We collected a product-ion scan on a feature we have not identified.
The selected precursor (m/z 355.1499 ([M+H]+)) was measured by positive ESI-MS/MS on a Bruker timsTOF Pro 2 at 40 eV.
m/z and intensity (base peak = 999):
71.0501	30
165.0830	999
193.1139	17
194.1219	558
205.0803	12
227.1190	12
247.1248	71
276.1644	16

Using [M+H]+, the arithmetic 355.1499 - 1.0073 gives 354.1426 Da for M.
75 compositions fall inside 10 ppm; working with C17H23FN2O3S (+3.6 ppm; RDBE 7).
Product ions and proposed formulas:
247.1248 C14H16FN2O+, loss of C3H8O2S
165.0830 C9H10FN2+, loss of C8H14O3S
Annotated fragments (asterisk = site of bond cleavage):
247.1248 *CN1CCN(C(=O)C2(*)CCC2)c2cc(F)ccc21
165.0830 *CN1CCN(*)c2cc(F)ccc21
Note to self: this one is CCCN1CCN(C(=O)C2(S(C)(=O)=O)CCC2)c2cc(F)ccc21, C17H23FN2O3S.
